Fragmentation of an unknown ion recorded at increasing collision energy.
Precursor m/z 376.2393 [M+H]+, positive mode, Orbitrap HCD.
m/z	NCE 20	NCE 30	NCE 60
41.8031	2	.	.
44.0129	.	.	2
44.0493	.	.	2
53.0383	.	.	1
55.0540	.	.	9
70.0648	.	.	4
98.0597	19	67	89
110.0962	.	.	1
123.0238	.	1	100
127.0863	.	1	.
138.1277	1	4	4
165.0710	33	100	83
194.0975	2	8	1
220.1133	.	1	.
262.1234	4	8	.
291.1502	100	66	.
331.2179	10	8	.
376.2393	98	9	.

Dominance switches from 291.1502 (C16H20FN2O2+) to 123.0238 (C7H4FO+) across the collision energy range.
{"formula": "C21H30FN3O2", "name": "Pipamperone", "smiles": "NC(=O)C1(N2CCCCC2)CCN(CCCC(=O)c2ccc(F)cc2)CC1"}
